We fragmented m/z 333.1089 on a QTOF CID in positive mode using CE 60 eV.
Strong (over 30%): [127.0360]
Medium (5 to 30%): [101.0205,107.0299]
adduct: [M+H]+
formula: C14H18F2N2O3S
fragments: 127.0360 C7H5F2+
smiles: CCS(=O)(=O)NC1CCCN(Cc2ccc(F)cc2F)C1=O
